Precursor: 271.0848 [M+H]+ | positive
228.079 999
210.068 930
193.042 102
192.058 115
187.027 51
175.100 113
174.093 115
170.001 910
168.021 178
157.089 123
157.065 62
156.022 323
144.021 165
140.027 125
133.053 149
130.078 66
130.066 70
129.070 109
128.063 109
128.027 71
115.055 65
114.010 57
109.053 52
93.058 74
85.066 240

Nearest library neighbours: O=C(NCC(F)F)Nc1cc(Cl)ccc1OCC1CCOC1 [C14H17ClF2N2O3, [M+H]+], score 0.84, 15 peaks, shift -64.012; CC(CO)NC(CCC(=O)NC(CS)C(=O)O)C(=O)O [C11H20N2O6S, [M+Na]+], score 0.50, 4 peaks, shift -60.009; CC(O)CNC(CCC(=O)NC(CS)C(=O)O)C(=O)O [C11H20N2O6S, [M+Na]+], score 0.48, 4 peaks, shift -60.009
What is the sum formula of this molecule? C12H15ClN2O3
Main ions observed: 228.079 C11H15ClNO2+; 210.068 C11H13ClNO+; 170.001 C7H5ClNO2+
Best-matching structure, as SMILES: NC(=O)Nc1cc(Cl)ccc1OCC1CCOC1
What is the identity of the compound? {5-chloro-2-[(oxolan-3-yl)methoxy]phenyl}urea
Which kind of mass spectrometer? Bruker timsTOF Pro 2
CE: stepped 20/40/60 eV
Collision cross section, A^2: 156.5
